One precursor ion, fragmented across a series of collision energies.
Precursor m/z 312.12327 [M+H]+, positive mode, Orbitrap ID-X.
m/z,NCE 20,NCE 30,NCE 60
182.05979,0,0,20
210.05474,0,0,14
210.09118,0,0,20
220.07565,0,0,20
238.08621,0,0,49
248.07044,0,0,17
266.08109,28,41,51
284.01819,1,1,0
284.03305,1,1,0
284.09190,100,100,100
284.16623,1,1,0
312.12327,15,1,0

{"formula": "C18H17NO4", "smiles": "CCOC(=O)c1cc2c(n(-c3ccccc3)c1=O)CCCC2=O", "name": "ethyl 2,5-dioxo-1-phenyl-1,2,5,6,7,8-hexahydro-3-quinolinecarboxylate"}
